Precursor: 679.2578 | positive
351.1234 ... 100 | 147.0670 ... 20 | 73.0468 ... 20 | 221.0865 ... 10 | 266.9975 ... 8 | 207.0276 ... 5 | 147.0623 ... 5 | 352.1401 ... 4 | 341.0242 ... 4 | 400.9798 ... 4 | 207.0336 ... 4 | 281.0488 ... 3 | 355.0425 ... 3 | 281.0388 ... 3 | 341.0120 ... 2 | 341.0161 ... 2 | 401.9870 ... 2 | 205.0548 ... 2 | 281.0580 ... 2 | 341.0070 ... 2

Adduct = [2M+Na]+
Formula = C17H17FN4O2
Rdbe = 11
Smiles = Cn1cc(C(=O)NCc2cc(C#N)ccc2F)c(C2CCOC2)n1
Instrument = Bruker timsTOF Pro 2
Collision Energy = 60 eV
Ccs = 241.6
